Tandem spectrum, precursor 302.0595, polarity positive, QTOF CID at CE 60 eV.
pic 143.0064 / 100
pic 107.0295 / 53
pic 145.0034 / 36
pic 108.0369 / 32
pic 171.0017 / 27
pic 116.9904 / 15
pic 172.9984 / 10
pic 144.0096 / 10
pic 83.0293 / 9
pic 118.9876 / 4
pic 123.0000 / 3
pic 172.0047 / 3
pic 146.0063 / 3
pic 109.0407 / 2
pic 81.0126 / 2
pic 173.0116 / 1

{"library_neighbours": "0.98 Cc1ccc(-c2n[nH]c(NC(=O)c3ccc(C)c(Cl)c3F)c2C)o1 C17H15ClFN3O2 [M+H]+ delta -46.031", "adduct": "[M+H]+", "candidate_formulas": "C13H13ClFNO4 (+1.7 ppm), C12H16NO4PS (-5.1 ppm), C14H8FN3O4 (+7.8 ppm); 55 CHNOPSFCl formulas within 10 ppm", "formula": "C13H13ClFNO4", "precursor_ion": "C13H14ClFNO4+", "fragments": "171.0017 C8H5ClFO+, 143.0064 C7H5ClF+, 123.0000 C7H4Cl+, 108.0369 C7H5F+, 107.0295 C7H4F+", "smiles": "Cc1cc(C(=O)N2CCOC(C(=O)O)C2)c(Cl)cc1F"}
